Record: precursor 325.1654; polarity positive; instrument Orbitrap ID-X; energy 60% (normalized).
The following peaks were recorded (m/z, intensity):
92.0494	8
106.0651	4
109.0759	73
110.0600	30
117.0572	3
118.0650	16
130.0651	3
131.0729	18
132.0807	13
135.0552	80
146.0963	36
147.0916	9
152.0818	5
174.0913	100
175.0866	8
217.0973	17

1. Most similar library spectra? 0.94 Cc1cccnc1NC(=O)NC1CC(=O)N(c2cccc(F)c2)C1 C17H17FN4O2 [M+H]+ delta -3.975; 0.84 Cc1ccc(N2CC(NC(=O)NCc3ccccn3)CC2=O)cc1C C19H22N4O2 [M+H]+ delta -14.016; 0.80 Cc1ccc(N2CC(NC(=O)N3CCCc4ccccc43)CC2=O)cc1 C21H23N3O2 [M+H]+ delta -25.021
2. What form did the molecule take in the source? [M+H]+
3. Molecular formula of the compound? C18H20N4O2
4. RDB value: 11
5. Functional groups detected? lactam, urea, benzene ring, pyridine
6. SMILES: Cc1ccc(N2CC(NC(=O)Nc3cccc(C)n3)CC2=O)cc1
